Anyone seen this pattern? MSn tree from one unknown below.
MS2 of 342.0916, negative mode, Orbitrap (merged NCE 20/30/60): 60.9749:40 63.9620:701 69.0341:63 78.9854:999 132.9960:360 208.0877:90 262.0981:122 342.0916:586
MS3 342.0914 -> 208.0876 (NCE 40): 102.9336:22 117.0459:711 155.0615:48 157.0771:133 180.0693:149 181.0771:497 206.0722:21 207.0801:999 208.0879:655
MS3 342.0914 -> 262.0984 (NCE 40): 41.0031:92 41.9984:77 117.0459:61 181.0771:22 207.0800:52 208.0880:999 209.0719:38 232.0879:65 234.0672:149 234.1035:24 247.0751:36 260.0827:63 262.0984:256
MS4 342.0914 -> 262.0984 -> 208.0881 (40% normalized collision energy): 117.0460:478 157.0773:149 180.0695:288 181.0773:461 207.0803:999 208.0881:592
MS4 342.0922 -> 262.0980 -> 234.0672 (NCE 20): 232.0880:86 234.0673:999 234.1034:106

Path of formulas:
C17H16N3O3S- -(C4H6O3S)-> C13H10N3-
C17H16N3O3S- -(CH4O2S)-> C16H12N3O- -(C3H2O)-> C13H10N3-
C17H16N3O3S- -(CH4O2S)-> C16H12N3O- -(C2H4)-> C14H8N3O-
How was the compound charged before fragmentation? [M-H]-. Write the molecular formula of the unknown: C17H17N3O3S. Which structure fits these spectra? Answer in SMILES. CS(=O)(=O)CCC(=O)Nc1ccc(-n2cnc3ccccc32)cc1.
